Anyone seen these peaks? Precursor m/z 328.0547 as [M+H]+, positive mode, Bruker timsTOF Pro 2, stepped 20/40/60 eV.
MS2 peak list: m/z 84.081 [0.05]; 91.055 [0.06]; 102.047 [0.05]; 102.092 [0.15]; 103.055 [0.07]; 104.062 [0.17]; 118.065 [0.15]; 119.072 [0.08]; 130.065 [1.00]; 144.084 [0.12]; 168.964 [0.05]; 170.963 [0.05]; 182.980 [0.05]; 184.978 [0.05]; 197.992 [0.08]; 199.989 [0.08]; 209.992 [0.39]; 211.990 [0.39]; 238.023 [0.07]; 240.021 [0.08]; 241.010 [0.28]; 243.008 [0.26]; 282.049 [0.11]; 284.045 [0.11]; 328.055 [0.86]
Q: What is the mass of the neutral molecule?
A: 327.0470
Q: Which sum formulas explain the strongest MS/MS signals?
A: 241.010 C10H12BrNO+, 209.992 C9H9BrN+, 130.065 C9H8N+, 118.065 C8H8N+, 104.062 C8H8+
Q: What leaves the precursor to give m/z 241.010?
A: C4H7O2
Q: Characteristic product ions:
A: 91.055 = benzyl/tropylium
Q: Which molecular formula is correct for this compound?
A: C14H18BrNO3
Q: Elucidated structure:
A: CCC(C(=O)O)N1CCOC(c2ccccc2Br)C1
Q: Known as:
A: 2-[2-(2-bromophenyl)morpholin-4-yl]butanoic acid
